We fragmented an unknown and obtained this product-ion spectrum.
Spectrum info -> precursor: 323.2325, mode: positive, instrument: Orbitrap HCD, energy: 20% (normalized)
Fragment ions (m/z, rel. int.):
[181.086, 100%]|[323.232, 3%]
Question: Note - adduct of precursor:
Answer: [M+H]+
Question: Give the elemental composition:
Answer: C18H30N2O3
Question: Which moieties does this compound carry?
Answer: methoxy, tertiary amine, benzene ring, piperazine
Question: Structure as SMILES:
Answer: c1c(CN2CCN(C(C)CC)CC2)cc(OC)c(OC)c1OC
